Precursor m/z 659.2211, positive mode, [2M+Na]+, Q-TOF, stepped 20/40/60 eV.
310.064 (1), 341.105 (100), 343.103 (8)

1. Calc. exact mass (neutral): 318.1150
2. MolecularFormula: C15H18N4O2S
